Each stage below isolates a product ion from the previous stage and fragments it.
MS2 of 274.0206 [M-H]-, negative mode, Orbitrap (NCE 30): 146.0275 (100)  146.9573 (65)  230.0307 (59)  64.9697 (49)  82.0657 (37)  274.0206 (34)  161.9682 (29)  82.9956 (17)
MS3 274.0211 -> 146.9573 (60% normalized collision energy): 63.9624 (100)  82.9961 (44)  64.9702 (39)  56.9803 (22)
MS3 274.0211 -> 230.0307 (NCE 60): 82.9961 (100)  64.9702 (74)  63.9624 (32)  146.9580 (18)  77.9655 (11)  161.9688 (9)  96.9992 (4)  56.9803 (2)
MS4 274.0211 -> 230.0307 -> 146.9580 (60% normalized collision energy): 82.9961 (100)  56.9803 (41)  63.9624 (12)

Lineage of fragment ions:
C10H12NO4S2- -(C6H9NO2)-> C4H3O2S2-
C10H12NO4S2- -(CO2)-> C9H12NO2S2- -(C5H9N)-> C4H3O2S2-
State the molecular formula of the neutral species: C10H13NO4S2. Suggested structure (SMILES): O=S(=O)(c1ccsc1)N1CCC(C(=O)O)CC1.
